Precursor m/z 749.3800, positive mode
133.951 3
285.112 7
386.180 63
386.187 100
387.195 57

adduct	[2M+Na]+
neutral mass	363.1958
formula	C19H26FN3O3
precursor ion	C38H52F2N6NaO6+
rdbe	8
instrument	Bruker timsTOF Pro 2
collision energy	40 eV
ccs	272.1
